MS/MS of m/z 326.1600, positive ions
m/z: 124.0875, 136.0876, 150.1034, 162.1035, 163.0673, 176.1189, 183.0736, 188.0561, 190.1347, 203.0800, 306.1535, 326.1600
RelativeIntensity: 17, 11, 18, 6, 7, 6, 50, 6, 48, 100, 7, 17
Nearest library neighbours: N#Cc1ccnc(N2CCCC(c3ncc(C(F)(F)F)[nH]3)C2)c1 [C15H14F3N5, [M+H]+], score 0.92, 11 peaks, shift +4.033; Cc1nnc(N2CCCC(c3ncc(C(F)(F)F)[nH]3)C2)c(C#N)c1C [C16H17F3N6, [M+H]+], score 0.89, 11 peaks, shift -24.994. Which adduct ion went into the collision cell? [M+H]+. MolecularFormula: C15H18F3N5. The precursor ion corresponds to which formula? C15H19F3N5+. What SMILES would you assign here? Cc1cnc(N2CCCC(c3ncc(C(F)(F)F)[nH]3)C2)nc1C. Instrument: Bruker timsTOF Pro 2. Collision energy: 40 eV.
